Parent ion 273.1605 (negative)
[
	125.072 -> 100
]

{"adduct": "[M-H]-", "formula": "C16H22N2O2", "fragments": "125.072 C6H9N2O-", "smiles": "C(C)(C)(C#N)CC(=O)NCC(CCO)c1ccccc1", "instrument": "Bruker timsTOF Pro 2", "collision_energy": "20 eV", "ccs": "190.2"}
